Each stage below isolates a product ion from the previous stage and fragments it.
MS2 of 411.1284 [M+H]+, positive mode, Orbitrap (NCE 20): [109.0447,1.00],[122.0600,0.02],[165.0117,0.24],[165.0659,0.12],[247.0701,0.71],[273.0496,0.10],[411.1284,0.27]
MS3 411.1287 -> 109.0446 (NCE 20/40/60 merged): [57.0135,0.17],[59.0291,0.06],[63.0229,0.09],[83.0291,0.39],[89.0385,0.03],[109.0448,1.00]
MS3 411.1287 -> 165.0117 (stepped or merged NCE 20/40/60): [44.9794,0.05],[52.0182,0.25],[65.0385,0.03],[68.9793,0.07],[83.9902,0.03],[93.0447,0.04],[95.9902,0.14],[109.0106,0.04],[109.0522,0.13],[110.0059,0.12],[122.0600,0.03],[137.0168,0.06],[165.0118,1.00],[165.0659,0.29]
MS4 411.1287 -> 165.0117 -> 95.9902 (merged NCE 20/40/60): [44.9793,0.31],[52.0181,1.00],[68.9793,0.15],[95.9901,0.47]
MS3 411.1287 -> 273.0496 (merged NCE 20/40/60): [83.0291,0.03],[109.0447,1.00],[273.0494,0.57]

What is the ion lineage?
C21H20FN4O2S+ -(C14H14N4O2S)-> C7H6F+
C21H20FN4O2S+ -(C14H15FN2O)-> C7H5N2OS+
C21H20FN4O2S+ -(C7H10N2O)-> C14H10FN2OS+
{"formula": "C21H19FN4O2S", "smiles": "Cc1nn(Cc2ccc(F)cc2)c2sc(C(=O)NCCc3ccc(=O)[nH]c3)cc12"}
